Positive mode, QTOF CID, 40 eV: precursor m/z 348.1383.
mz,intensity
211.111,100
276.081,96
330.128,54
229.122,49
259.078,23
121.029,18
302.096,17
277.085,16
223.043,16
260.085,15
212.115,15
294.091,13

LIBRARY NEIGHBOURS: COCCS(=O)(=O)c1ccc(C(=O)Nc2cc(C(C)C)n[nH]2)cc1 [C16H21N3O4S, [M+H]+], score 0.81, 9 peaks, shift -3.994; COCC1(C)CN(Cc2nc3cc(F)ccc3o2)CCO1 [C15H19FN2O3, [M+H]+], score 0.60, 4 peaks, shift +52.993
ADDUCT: [M+H]+
CANDIDATE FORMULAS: C17H21N3O3S (+1.9 ppm), C15H26NO4PS (-2.9 ppm), C13H23ClN5O2P (+9.3 ppm); 71 CHNOPSFCl formulas within 10 ppm
FORMULA: C17H21N3O3S
FRAGMENTS: 330.128 C17H20N3O2S+; 302.096 C15H16N3O2S+; 276.081 C13H14N3O2S+; 260.085 C13H14N3OS+; 223.043 C11H11O3S+
SMILES: S(=O)(=O)(c1ccc(C(=O)Nc2cc(CCC)[nH]n2)cc1)C1CCC1
